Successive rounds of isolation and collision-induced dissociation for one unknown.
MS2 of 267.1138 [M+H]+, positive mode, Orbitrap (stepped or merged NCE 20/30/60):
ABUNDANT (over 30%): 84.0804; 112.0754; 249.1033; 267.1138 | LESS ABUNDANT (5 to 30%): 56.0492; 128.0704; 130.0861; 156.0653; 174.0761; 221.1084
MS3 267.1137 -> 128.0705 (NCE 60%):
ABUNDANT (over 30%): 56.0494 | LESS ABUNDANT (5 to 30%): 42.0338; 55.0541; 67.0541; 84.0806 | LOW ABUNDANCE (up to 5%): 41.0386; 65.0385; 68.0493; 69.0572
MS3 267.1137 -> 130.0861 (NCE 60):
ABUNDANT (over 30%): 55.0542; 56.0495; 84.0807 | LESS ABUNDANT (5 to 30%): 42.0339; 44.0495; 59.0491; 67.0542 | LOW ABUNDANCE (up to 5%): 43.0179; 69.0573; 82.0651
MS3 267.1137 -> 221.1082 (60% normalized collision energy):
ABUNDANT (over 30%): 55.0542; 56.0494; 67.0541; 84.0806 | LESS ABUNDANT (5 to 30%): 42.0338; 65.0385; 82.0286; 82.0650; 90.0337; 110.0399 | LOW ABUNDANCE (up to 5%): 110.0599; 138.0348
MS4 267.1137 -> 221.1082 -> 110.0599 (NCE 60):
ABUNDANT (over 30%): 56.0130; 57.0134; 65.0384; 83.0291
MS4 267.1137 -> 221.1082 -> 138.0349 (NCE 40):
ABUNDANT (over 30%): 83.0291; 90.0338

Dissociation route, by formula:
C13H16FN2O3+ -(C7H6FNO)-> C6H10NO2+
C13H16FN2O3+ -(C7H4FNO)-> C6H12NO2+
C13H16FN2O3+ -(CH2O2)-> C12H14FN2O+ -(C6H6FN)-> C6H8NO+
C13H16FN2O3+ -(CH2O2)-> C12H14FN2O+ -(C5H9N)-> C7H5FNO+
Q: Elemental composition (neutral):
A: C13H15FN2O3
Q: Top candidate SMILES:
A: N(C(=O)N1CCCC(C(=O)O)C1)c1ccccc1F
